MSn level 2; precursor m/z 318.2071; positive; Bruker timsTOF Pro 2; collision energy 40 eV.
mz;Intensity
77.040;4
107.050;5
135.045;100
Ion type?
[M+H]+
Formula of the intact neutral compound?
C19H27NO3
Assigned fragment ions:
135.045 C8H7O2+; 107.050 C7H7O+; 77.040 C6H5+
Diagnostic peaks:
135.045 = methylenedioxybenzyl or methoxybenzoyl, 77.040 = phenyl
SMILES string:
COc1ccc(C(=O)N2CCCC2C2CC(C)CCC2O)cc1
